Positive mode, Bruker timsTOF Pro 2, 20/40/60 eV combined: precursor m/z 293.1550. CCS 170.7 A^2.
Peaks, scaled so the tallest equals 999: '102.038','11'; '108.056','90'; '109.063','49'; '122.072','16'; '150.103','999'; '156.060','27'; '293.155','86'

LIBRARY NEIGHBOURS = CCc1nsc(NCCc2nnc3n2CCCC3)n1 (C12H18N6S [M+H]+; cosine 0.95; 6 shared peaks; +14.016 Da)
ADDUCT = [M+H]+
NEUTRAL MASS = 292.1470
FORMULA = C13H20N6S
SMILES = CC(C)c1nsc(NCCc2nnc3n2CCCC3)n1
NAME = 3-(propan-2-yl)-N-(2-{5H,6H,7H,8H-[1,2,4]triazolo[4,3-a]pyridin-3-yl}ethyl)-1,2,4-thiadiazol-5-amine
